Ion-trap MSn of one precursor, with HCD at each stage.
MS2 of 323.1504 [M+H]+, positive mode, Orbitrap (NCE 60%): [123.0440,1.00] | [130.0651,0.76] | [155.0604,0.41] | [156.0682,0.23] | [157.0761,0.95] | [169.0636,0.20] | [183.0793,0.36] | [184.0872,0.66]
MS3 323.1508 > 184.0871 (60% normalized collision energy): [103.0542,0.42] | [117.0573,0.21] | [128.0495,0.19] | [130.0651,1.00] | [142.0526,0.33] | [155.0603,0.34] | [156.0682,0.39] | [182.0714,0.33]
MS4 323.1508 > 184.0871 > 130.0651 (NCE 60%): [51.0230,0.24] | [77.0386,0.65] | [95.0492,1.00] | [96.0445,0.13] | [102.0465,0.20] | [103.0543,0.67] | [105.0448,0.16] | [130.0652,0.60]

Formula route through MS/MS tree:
C18H19N4O2+ -(C7H9NO2)-> C11H10N3+ -(C2H2N2)-> C9H8N+
- Best-fit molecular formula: C18H18N4O2
- Identify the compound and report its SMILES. Cc1cc(C(=O)N2CCc3[nH]cnc3C2c2cccnc2)oc1C
